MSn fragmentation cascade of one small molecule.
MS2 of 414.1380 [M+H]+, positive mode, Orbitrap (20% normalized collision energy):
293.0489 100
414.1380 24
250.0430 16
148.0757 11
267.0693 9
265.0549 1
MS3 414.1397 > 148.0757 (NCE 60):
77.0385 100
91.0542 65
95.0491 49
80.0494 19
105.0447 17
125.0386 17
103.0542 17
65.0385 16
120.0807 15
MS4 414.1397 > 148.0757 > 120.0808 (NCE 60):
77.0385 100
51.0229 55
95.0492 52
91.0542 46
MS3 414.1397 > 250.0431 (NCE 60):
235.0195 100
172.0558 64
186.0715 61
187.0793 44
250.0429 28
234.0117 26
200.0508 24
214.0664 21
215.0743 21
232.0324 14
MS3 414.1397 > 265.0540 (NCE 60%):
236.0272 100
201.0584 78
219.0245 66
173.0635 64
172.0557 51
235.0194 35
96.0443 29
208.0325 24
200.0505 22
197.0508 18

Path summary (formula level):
C22H22ClFN3O2+ -(C13H12ClFN2O)-> C9H10NO+ -(CO)-> C8H10N+
C22H22ClFN3O2+ -(C9H12N2O)-> C13H10ClFNO+
C22H22ClFN3O2+ -(C9H11NO)-> C13H11ClFN2O+
1. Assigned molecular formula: C22H21ClFN3O2
2. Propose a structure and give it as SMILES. Cc1ccc(C)c(NC(=O)N2CCc3c(c(=O)c4ccc(Cl)c(F)c4n3C)C2)c1
